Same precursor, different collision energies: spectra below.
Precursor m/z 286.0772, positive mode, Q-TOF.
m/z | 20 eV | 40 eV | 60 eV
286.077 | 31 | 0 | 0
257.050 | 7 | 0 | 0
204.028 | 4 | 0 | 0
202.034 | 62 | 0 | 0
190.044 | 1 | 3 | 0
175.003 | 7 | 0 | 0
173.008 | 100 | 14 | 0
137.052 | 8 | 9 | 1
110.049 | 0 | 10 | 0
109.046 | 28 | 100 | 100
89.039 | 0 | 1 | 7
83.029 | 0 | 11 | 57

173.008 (C7H6FO2S+) is most intense at low collision energy but is overtaken by 109.046 (C7H6F+) at high collision energy.
Adduct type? [M+H]+. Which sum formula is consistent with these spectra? C10H12FN5O2S. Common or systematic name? 4-fluoro-3-methyl-N-[(1-methyl-1H-1,2,3,4-tetrazol-5-yl)methyl]benzene-1-sulfonamide. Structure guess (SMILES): Cc1cc(S(=O)(=O)NCc2nnnn2C)ccc1F.
